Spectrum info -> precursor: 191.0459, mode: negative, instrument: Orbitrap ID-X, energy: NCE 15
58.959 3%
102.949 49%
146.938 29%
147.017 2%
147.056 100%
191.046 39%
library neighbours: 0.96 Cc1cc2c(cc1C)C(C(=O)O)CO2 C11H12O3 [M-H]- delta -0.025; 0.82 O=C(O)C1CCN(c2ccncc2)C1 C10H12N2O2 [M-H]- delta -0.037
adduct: [M-H]-
neutral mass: 192.0535
formula: C9H8N2O3
